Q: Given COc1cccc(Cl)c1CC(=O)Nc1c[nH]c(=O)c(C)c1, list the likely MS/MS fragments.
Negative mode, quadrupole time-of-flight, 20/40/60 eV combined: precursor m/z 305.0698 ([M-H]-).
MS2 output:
    122.0488 = 25 "C6H6N2O-"
    140.0034 = 29 "C7H5ClO-"
    149.0366 = 56 "C7H5N2O2-"
    225.0670 = 21 "C13H9N2O2-"
    254.0698 = 10 "C14H10N2O3-"
    269.0937 = 10 "C15H13N2O3-"
    273.0445 = 31 "C14H10ClN2O2-"
    305.0706 = 100 "C15H14ClN2O3-"
Collision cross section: 162.7
